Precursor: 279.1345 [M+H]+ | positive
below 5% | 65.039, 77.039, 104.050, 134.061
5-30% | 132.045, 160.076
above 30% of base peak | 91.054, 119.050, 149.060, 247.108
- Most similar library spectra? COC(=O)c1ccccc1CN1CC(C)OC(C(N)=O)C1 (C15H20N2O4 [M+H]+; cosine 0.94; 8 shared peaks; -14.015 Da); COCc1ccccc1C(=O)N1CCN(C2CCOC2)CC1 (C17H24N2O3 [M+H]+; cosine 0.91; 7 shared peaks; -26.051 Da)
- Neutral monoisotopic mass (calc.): 278.1267
- Formula: C14H18N2O4
- Index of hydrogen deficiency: 7
- What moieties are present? amide, methoxy, benzene ring, morpholine
- What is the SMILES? COCc1ccccc1C(=O)N1CCOC(C(N)=O)C1
- Instrument: Bruker timsTOF Pro 2
- Collision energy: stepped 20/40/60 eV
- Collision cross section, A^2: 155.5
